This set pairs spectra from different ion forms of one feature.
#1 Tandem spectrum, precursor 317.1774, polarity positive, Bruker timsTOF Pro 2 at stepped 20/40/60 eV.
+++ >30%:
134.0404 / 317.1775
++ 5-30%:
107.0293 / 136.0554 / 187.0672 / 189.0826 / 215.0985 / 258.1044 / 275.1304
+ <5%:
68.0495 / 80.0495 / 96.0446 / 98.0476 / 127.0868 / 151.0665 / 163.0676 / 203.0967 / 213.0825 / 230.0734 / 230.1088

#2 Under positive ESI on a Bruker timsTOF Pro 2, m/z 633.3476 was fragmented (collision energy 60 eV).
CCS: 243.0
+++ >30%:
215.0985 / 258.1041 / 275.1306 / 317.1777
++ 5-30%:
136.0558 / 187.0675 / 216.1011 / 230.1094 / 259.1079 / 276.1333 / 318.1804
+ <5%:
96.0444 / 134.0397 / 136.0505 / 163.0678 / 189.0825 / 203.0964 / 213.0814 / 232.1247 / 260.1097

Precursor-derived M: 316.1701 from 317.1774 as [M+H]+, 316.1702 from 633.3476 as [2M+H]+.
formula	C17H21FN4O
fragments	from the [2M+H]+ precursor, 317.1777 C17H22FN4O+, 275.1306 C14H16FN4O+, 258.1041 C14H13FN3O+, 215.0985 C13H12FN2+, 136.0558 C8H7FN+
smiles	CC(C)N1C(=O)NC2CN(Cc3cc(F)ccc3C#N)CCC21
